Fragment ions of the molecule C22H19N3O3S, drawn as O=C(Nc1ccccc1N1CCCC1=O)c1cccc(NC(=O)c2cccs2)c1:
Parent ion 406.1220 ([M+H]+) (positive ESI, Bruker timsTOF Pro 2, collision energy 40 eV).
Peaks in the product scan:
110.990 14 C5H3OS+
159.092 10 C10H11N2+
169.053 10
170.060 5
174.038 4 C10H8NS+
184.022 10 C11H6NS+
201.025 4 C11H7NOS+
202.033 10 C11H8NOS+
230.027 100 C12H8NO2S+
278.129 2 C17H16N3O+
320.085 5 C18H14N3OS+
